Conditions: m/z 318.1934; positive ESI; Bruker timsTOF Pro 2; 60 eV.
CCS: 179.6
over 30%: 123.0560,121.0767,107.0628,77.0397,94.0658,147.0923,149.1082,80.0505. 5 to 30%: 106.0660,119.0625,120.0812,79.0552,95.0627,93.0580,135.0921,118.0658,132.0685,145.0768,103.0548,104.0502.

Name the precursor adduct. [M+H]+
Determine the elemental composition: C16H23N5O2
Structure, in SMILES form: COCCn1ncc2c1C(NC(=O)c1nc(C)[nH]c1C)CCC2
Any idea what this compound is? N-[1-(2-methoxyethyl)-4,5,6,7-tetrahydro-1H-indazol-7-yl]-2,5-dimethyl-1H-imidazole-4-carboxamide
